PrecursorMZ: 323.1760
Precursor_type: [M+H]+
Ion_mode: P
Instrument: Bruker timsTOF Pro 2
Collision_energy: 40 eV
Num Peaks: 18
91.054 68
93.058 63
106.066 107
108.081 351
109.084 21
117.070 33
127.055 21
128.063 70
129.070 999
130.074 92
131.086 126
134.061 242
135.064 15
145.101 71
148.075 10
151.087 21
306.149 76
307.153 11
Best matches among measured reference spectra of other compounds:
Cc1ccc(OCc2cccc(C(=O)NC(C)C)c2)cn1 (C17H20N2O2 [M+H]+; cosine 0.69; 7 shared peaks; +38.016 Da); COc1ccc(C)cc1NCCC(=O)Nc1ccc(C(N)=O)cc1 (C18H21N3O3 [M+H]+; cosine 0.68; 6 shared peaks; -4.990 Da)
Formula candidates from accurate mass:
C15H25F3N2S (-1.0 ppm), C20H22N2O2 (+1.8 ppm), C18H27O3P (-3.3 ppm), C14H24F2N2O4 (-5.2 ppm); 27 CHNOPSFCl formulas within 10 ppm
Elemental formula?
C20H22N2O2
Diagnostic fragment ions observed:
91.054 = benzyl/tropylium
Proper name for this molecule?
2-methyl-3-[2-(1,2,3,4-tetrahydronaphthalen-2-yl)acetamido]benzamide
Assigned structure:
Cc1c(NC(=O)CC2CCc3ccccc3C2)cccc1C(N)=O
